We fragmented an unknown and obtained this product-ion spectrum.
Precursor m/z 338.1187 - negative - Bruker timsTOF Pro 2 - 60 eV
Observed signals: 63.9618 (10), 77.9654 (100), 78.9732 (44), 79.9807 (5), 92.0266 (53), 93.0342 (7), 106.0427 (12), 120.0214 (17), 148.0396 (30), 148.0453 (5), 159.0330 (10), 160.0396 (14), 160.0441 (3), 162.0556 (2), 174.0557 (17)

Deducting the [M-H]- adduct from the precursor gives 338.1187 + 1.0073 = 339.1260 Da.
Accurate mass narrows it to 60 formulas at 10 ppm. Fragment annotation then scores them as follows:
C15H21N3O4S +2.1 ppm, 100%
C10H22ClN7O2S +4.6 ppm, 95%
C9H22N7O3PS +5.1 ppm, 100%
Equal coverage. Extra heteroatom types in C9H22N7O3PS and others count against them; C15H21N3O4S stands (+2.1 ppm, RDBE 7).
Subformula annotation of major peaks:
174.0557 C10H8NO2-, loss of C5H12N2O2S
159.0330 C9H5NO2-, loss of C6H15N2O2S
148.0396 C8H6NO2-, loss of C7H14N2O2S
78.9732 HNO2S-, loss of C15H19N2O2
77.9654 NO2S-, loss of C15H20N2O2
Substructures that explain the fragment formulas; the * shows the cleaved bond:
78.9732 *S(N)(=O)=O
77.9654 *S(N)(=O)=O
The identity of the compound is O(CC1CC1)c1ccc(C(=O)N2CCN(S(N)(=O)=O)CC2)cc1, formula C15H21N3O4S.
